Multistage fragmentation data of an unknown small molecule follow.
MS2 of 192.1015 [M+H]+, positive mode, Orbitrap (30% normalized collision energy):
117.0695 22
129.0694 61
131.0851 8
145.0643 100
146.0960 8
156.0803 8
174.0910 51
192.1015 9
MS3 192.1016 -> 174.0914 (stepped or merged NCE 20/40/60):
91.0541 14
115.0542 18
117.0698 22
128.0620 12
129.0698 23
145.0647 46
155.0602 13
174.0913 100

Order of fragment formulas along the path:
C11H14NO2+ -(H2O)-> C11H12NO+
formula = C11H13NO2
smiles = O=C(O)C1CNCC1c1ccccc1
name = (3S,4R)-4-phenylpyrrolidine-3-carboxylic acid
